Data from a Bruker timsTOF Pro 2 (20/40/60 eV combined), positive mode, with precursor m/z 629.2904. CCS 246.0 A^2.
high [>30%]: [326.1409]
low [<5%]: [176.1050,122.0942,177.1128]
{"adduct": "[2M+Na]+", "neutral_mass": "303.1504", "formula": "C14H25NO4S", "smiles": "CC1OCCC1S(=O)(=O)C(C)C(=O)N1CCCCCC1"}
